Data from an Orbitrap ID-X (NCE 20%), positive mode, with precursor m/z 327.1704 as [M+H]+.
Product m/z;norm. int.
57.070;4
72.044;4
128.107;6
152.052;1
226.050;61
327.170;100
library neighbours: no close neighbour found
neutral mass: 326.1630
formula: C19H22N2O3
precursor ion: C19H23N2O3+
rdbe: 10
smiles: CCCCN(CC)C(=O)c1cc2c(=O)oc3ccccc3c2n1C
name: N-BUTYL-N-ETHYL-1-METHYL-4-OXO-1H,4H-CHROMENO[4,3-B]PYRROLE-2-CARBOXAMIDE
